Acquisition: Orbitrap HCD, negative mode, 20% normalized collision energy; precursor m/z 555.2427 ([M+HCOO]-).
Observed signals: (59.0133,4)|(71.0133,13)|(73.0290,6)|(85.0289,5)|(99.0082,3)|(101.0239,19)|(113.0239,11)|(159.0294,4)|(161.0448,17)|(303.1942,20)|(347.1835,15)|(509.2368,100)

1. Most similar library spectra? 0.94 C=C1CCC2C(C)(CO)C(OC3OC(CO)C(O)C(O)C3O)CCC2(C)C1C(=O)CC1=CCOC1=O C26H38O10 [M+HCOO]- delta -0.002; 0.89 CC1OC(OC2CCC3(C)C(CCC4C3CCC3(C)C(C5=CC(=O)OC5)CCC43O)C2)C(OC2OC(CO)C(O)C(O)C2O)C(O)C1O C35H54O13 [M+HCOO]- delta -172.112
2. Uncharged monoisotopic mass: 510.2465
3. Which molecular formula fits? C26H38O10
4. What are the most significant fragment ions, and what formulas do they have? 509.2368 C26H37O10-; 347.1835 C20H27O5-; 303.1942 C19H27O3-; 161.0448 C6H9O5-; 101.0239 C4H5O3-
5. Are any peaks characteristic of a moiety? 113.0239 = hexuronic-acid or hexose ring fragment, 59.0133 = acetate or sugar cross-ring ion
6. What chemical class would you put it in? Terpene glycosides
7. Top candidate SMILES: C=C1CCC2C(C)(COC3OC(CO)C(O)C(O)C3O)C(O)CCC2(C)C1C(=O)CC1=CCOC1=O
